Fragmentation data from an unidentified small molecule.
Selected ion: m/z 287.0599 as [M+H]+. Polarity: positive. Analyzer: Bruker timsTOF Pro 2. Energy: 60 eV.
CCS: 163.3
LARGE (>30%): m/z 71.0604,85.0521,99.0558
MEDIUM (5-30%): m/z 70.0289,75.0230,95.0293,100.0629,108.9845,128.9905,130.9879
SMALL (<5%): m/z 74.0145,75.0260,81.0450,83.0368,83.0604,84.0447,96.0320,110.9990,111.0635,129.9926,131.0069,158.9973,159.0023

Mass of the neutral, [M+H]+ basis: 287.0599 - 1.0073 = 286.0526 Da
Even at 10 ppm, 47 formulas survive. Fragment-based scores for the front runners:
C12H12ClFN2O3 +2.0 ppm, 99%
C10H11FN4O3S -3.4 ppm, 100%
C8H10F4N4OS +5.2 ppm, 100%
Fragments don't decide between C12H12ClFN2O3 and C10H11FN4O3S here. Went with C12H12ClFN2O3 (+2.0 ppm, RDBE 7).
Product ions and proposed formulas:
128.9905 C6H3ClF+, loss of C6H10N2O3
108.9845 C6H2Cl+, loss of C6H11FN2O3
99.0558 C4H7N2O+, loss of C8H6ClFO2
95.0293 C6H4F+, loss of C6H9ClN2O3
85.0521 C4H7NO+, loss of C8H6ClFNO2
71.0604 C3H7N2+, loss of C9H6ClFO3
70.0289 C3H4NO+, loss of C9H9ClFNO2
The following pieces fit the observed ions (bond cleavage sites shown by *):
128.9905 *c1ccc(F)cc1Cl
108.9845 *c1ccc(*)c(Cl)c1
99.0558 *N1CCNC(=O)C1
95.0293 *c1ccc(F)cc1*
Identified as O=C1CN(C(=O)COc2ccc(F)cc2Cl)CCN1 (molecular formula C12H12ClFN2O3).
